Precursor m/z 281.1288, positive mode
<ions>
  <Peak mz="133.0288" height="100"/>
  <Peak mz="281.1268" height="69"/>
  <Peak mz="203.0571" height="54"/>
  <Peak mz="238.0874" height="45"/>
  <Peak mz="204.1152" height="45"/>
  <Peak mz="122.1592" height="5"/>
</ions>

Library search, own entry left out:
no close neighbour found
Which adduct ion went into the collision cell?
[M+H-H2O]+
Neutral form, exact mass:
298.1317
Which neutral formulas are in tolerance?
C17H18N2O3 (+1.2 ppm), C12H24FO5P (-8.2 ppm), C13H24ClFO4 (-8.8 ppm), C10H23N2O6P (+9.1 ppm); 33 CHNOPSFCl formulas within 10 ppm
Empirical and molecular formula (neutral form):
C17H18N2O3
Key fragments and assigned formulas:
238.0874 C15H12NO2+, 133.0288 C8H5O2+
m/z 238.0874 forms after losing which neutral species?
C2H5N
Which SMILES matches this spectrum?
O=C(O)c1cccc2c1OCCN(CCc1cccnc1)C2
Can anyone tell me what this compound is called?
4-[2-(pyridin-3-yl)ethyl]-2,3,4,5-tetrahydro-1,4-benzoxazepine-9-carboxylic acid
Instrument:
Bruker timsTOF Pro 2
Energy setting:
stepped 20/40 eV
CCS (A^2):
159.3
